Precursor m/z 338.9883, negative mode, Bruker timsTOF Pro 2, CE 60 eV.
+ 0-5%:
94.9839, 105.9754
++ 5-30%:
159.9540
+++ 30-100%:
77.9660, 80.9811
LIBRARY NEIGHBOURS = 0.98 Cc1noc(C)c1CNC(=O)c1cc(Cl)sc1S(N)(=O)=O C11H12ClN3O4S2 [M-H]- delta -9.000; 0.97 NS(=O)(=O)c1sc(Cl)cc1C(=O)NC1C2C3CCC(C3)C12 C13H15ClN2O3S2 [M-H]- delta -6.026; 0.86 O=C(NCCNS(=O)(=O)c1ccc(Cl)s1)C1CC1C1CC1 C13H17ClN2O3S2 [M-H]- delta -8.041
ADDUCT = [M-H]-
NEUTRAL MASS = 339.9954
CANDIDATE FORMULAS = C10H13ClN2O5S2 (+0.4 ppm), C9ClF3N10 (+2.3 ppm), C7H5F5N2O8 (-3.0 ppm), C12H15ClFO2PS2 (+9.4 ppm); 127 CHNOPSFCl formulas within 10 ppm
FORMULA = C10H13ClN2O5S2
PRECURSOR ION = C10H12ClN2O5S2-
FRAGMENTS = 159.9540 C4H2NO2S2-; 80.9811 C4HS-; 77.9660 NO2S-
SMILES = COC(=O)CCCNC(=O)c1cc(Cl)sc1S(N)(=O)=O
NAME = methyl 4-[(5-chloro-2-sulfamoylthiophen-3-yl)formamido]butanoate
